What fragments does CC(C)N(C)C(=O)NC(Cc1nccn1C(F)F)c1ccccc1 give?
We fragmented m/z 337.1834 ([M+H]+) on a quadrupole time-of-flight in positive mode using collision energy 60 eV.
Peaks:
strong (>30%): 171.092 [C11H11N2+]
medium (5-30%): 221.089 [C12H11F2N2+] 169.077 [C11H9N2+] 156.069 [C10H8N2+] 130.066 [C9H8N+]
weak (<5%): 144.081 115.055 103.054 [C8H7+]
CCS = 180.3
